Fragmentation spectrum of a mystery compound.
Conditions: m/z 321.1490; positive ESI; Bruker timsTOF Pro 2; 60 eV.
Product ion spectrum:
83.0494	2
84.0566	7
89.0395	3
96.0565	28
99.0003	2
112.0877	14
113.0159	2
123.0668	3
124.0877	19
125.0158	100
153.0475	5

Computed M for [M+H]+: 321.1490 - 1.0073 = 320.1417
Mass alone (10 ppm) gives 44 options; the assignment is C16H21ClN4O, error +4.2 ppm, RDBE 8.
MS2 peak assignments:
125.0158 C7H6Cl+, loss of C9H16N4O; chlorobenzyl
124.0877 C6H10N3+, loss of C10H12ClNO
112.0877 C5H10N3+, loss of C11H12ClNO
96.0565 C4H6N3+, loss of C12H16ClNO
84.0566 C3H6N3+, loss of C13H16ClNO
Which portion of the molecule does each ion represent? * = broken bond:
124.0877 *CCc1nncn1CC
112.0877 *Cc1nncn1CC
96.0565 *c1nncn1CC
Answer: 2-(3-chlorophenyl)-N-[2-(4-ethyl-4H-1,2,4-triazol-3-yl)ethyl]-2-methylpropanamide; C16H21ClN4O; CCn1cnnc1CCNC(=O)C(C)(C)c1cccc(Cl)c1
